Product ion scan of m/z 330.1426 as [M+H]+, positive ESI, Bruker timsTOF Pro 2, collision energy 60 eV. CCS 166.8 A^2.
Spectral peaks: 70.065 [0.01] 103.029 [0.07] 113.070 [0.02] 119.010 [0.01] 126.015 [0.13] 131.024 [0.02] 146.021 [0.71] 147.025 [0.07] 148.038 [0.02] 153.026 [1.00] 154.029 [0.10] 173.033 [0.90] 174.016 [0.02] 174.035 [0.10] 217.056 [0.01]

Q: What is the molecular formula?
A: C15H18F3N3O2
Q: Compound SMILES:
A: CC(C)CC1C(=O)NCCN1C(=O)c1ncccc1C(F)(F)F
Q: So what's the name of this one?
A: 3-(2-methylpropyl)-4-[3-(trifluoromethyl)pyridine-2-carbonyl]piperazin-2-one
